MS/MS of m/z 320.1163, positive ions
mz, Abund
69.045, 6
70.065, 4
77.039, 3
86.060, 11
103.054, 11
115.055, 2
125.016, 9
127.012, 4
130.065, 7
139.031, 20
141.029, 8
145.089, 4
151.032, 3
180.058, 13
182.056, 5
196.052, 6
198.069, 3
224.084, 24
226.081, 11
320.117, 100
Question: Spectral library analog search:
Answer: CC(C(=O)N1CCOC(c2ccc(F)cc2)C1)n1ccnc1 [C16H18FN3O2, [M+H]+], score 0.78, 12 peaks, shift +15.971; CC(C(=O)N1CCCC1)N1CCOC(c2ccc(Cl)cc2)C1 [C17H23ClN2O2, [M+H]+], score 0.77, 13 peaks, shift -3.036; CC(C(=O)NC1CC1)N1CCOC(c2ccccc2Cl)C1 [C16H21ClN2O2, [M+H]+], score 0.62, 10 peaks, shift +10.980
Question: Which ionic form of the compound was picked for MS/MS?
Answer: [M+H]+
Question: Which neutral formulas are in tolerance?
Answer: C16H18ClN3O2 (+0.8 ppm), C9H18ClN9S (-1.3 ppm), C15H18N3O3P (+1.4 ppm), C14H14FN5O3 (+3.0 ppm), C9H23ClFN5S2 (+7.1 ppm); 56 CHNOPSFCl formulas within 10 ppm
Question: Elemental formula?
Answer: C16H18ClN3O2
Question: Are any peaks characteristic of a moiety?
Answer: 125.016 = chlorobenzyl
Question: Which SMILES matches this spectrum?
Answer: c1cncn1C(C)C(=O)N1CCOC(c2ccc(Cl)cc2)C1
Question: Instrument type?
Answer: Bruker timsTOF Pro 2
Question: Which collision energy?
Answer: 20/40/60 eV combined
Question: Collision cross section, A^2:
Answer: 171.2
